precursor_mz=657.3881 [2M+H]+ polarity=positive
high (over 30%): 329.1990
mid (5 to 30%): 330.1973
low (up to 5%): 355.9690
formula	C18H24N4O2
fragments	329.1990 C18H25N4O2+
instrument	Bruker timsTOF Pro 2
collision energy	40 eV
ccs	240.4
